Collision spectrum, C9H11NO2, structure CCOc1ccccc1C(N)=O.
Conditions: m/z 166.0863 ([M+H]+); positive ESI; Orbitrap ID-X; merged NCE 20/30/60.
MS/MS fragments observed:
mz,intensity
149.0593,999
131.0488,144
121.0644,789
121.0281,596
111.0437,110
103.0539,57
95.0488,113
93.0695,118
93.0332,62
65.0383,656
